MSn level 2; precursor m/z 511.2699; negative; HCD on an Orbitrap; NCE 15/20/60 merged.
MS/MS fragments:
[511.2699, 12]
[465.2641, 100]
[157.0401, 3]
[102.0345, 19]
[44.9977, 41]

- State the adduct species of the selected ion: [M+HCOO]-
- How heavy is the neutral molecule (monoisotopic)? 466.2733
- So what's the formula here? C30H34N4O
- Peak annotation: 465.2641 C30H33N4O-; 102.0345 C7H4N-
- Which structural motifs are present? amide; tertiary amine; aniline nitrogen; nitrile; benzene ring; piperazine
- Top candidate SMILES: N#Cc1ccc(CNC(=O)CCCCCN2CCN(c3ccccc3-c3ccccc3)CC2)cc1
